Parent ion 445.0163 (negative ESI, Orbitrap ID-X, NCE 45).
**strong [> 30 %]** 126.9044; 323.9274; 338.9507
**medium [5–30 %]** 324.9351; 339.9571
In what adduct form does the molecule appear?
[M-H]-
Deduce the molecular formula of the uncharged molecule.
C18H15IN4O2
Which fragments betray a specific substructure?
126.9044 = iodide
Predicted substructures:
methoxy; benzene ring; pyridine; imidazole
Structure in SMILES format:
COc1cc2c(cc1I)ncc1[nH]c(=O)n(C(C)c3ccccn3)c12
